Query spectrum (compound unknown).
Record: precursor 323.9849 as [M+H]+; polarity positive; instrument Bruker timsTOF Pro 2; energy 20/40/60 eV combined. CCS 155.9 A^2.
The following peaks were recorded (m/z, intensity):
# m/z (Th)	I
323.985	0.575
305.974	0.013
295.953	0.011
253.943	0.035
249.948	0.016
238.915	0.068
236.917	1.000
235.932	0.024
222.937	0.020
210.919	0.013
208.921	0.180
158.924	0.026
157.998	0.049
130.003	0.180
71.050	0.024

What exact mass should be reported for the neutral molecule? 322.9769. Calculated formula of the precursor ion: C11H10BrF3NO2+. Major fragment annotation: 253.943 C7H4BrF3NO+; 236.917 C7HBrF3O+; 208.921 C6HBrF3+; 157.998 C7HF3O+; 130.003 C6HF3+. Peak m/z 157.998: C7HF3O+. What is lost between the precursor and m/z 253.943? C4H6O. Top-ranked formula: C11H9BrF3NO2. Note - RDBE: 6. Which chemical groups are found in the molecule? amide, benzene ring, aryl fluoride, aryl bromide. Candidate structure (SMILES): O=C(NC1CCOC1)c1c(F)cc(Br)c(F)c1F.
